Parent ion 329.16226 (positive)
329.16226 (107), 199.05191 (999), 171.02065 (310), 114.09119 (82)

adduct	[M+H]+
candidate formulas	C16H25ClN2O3 (-1.2 ppm), C15H17FN8 (-3.2 ppm), C12H26FN2O5P (-4.1 ppm); 20 CHNOPSFCl formulas within 5 ppm
formula	C16H25ClN2O3
smiles	CCOc1c(Cl)cc(CNCCN2CCOCC2)cc1OC
instrument	Orbitrap ID-X
collision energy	NCE 20
